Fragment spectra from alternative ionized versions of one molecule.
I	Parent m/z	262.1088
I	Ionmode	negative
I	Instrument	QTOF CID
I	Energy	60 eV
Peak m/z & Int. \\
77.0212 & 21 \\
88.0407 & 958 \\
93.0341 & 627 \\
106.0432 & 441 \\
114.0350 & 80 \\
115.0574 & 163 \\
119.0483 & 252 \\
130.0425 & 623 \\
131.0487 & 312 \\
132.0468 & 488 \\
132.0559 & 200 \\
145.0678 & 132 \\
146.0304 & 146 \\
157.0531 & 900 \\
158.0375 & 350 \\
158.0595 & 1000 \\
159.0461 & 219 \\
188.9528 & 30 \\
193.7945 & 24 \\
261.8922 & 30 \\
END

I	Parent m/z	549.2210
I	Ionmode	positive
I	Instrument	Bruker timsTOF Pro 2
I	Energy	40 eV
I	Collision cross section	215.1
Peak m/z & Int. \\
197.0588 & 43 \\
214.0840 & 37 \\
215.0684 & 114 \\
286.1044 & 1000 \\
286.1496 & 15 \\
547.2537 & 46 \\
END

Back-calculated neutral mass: 263.1161 from 262.1088 as [M-H]-, 263.1159 from 549.2210 as [2M+Na]+.
{"formula": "C14H17NO4", "fragments": "from the [2M+Na]+ precursor, 286.1044 C14H17NNaO4+, 214.0840 C11H13NNaO2+, 197.0588 C13H9O2+", "smiles": "COc1ccccc1C1CC1C(=O)NC(C)C(=O)O"}
